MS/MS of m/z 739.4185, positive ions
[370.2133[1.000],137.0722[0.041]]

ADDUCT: [2M+H]+
FORMULA: C21H27N3O3
GROUPS: carboxylic acid; amide; benzene ring; piperidine; pyrazole
SMILES: Cc1nn(C)c(C)c1C(=O)N1CCC(C(CC(=O)O)c2ccccc2)CC1
NAME: 3-phenyl-3-[1-(1,3,5-trimethyl-1H-pyrazole-4-carbonyl)piperidin-4-yl]propanoic acid
INSTRUMENT: Bruker timsTOF Pro 2
COLLISION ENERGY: 40 eV
CCS: 284.0
